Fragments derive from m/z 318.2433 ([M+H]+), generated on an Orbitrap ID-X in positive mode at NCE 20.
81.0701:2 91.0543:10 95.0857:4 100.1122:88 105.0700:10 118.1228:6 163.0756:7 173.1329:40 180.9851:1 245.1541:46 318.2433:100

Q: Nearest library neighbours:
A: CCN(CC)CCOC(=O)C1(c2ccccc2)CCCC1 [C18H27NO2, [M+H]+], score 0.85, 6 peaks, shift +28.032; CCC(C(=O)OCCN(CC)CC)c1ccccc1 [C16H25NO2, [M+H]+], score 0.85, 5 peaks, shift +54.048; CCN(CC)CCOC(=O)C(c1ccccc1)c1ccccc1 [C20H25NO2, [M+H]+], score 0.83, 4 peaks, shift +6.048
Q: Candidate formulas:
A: C13H31N7S (-0.4 ppm), C20H31NO2 (+1.7 ppm), C17H32FNO3 (-1.9 ppm), C15H32ClN5 (+4.4 ppm)
Q: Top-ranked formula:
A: C20H31NO2
Q: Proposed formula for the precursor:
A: C20H32NO2+
Q: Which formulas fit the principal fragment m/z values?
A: 245.1541 C16H21O2+, 173.1329 C13H17+, 105.0700 C8H9+, 100.1122 C6H14N+, 91.0543 C7H7+
Q: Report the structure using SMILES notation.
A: c1ccc(C(C(=O)OCCN(CC)CC)C2CCCCC2)cc1
Q: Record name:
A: drofenine
